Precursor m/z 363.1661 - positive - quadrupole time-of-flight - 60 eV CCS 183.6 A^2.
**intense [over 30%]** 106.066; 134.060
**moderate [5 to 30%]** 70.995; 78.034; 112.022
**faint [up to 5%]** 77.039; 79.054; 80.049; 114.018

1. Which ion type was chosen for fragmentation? [M+H]+
2. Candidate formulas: C10H28ClN6O4P (-2.7 ppm), C18H23FN4OS (+3.2 ppm), C16H27ClN2O5 (-5.6 ppm), C11H20F2N10S (+7.5 ppm), C10H22ClF3N8O (+8.6 ppm); 78 CHNOPSFCl formulas within 10 ppm
3. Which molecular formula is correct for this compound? C18H23FN4OS
4. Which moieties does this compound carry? amide; tertiary amine; pyridine; pyrrolidine; thiazole
5. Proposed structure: Cc1nc(CN2CC(F)CC2CNC(=O)CCc2ccccn2)cs1
